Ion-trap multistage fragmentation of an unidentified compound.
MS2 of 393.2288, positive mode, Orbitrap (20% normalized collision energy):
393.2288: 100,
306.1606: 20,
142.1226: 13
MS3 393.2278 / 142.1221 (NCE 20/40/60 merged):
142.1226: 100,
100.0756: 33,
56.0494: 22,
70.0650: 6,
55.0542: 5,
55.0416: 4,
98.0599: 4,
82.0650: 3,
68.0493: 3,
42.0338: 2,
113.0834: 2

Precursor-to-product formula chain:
C23H29N4O2+, minus C15H13N3O gives C8H16NO+
ADDUCT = [M+H]+
FORMULA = C23H28N4O2
SMILES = CCC(CN1CCOCC1)Nc1nc(-c2ccc(OC)cc2)nc2ccccc12
NAME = 2-(4-METHOXYPHENYL)-N-[1-(MORPHOLIN-4-YL)BUTAN-2-YL]QUINAZOLIN-4-AMINE
